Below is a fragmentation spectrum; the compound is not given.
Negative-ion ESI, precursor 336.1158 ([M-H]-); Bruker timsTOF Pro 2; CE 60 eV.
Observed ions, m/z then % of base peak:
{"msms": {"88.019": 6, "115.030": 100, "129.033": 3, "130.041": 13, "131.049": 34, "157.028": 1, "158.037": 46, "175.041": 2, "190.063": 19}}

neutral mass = 337.1238
precursor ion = C16H16F2N3O3-
fragments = 130.041 C7H4N3-; 115.030 C7H3N2-
formula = C16H17F2N3O3
rdbe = 9
groups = ester; amide; methoxy; benzene ring; imidazole
smiles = COC(=O)c1cccc2[nH]c(NC(=O)C3CCC(F)(F)CC3)nc12
name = methyl 2-(4,4-difluorocyclohexaneamido)-1H-1,3-benzodiazole-4-carboxylate
